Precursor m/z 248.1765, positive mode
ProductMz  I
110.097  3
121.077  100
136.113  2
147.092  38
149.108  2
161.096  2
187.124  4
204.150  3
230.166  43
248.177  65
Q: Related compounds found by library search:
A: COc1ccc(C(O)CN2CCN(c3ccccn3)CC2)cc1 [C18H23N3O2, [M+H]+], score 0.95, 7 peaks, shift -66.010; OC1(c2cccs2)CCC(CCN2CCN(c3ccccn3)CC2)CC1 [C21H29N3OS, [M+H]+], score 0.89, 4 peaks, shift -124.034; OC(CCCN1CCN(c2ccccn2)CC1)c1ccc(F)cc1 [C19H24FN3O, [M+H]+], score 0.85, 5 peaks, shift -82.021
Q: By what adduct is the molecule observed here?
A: [M+H]+
Q: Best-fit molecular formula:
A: C14H21N3O
Q: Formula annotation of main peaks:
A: 230.166 C14H20N3+, 147.092 C9H11N2+, 121.077 C7H9N2+
Q: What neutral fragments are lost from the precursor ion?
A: H2O (water) to 230.166
Q: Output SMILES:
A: OC(CN1CCN(c2ccccn2)CC1)C1CC1
Q: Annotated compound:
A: 1-cyclopropyl-2-[4-(pyridin-2-yl)piperazin-1-yl]ethan-1-ol
Q: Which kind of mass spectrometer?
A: Bruker timsTOF Pro 2
Q: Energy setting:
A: 20 eV
Q: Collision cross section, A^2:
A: 159.0
